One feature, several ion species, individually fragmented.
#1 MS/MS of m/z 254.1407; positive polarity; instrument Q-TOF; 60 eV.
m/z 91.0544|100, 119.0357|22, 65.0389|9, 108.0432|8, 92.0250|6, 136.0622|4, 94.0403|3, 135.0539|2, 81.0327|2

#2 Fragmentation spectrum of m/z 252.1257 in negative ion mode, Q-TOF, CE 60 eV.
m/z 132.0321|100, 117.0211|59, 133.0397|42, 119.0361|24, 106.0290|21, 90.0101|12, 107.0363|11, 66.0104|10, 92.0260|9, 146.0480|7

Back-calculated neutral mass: 253.1334 from 254.1407 as [M+H]+, 253.1330 from 252.1257 as [M-H]-.
- Formula: C14H15N5
- Fragmentation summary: from the [M+H]+ precursor, 136.0622 C5H6N5+, 119.0357 C5H3N4+, 91.0544 C7H7+
- Any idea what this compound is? N-(3-phenylpropyl)-9H-purin-6-amine
- Deduced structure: c1ccc(CCCNc2ncnc3[nH]cnc23)cc1
